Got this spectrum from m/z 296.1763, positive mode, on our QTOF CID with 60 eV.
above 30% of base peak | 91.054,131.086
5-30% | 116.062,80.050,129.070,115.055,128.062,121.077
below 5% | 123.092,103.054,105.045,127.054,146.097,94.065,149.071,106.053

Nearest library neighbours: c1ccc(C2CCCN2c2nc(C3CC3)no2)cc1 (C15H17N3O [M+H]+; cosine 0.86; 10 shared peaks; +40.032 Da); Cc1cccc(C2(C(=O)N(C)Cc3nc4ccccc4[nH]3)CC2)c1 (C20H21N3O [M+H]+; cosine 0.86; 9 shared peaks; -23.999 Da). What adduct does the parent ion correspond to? [M+H]+. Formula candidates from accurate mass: C18H21N3O (+1.9 ppm), C13H21F4N3 (+6.3 ppm), C13H27FNO3P (-7.6 ppm), C15H25N3OS (-9.5 ppm); 16 CHNOPSFCl formulas within 10 ppm. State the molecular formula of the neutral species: C18H21N3O. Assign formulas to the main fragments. 131.086 C10H11+, 129.070 C10H9+, 128.062 C10H8+, 121.077 C7H9N2+, 116.062 C9H8+, 115.055 C9H7+, 91.054 C7H7+, 80.050 C5H6N+. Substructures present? amide, benzene ring. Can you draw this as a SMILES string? Cc1nc(C)c(C(=O)NC2CCCc3ccccc32)nc1C. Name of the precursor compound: 3,5,6-trimethyl-N-(1,2,3,4-tetrahydronaphthalen-1-yl)pyrazine-2-carboxamide.
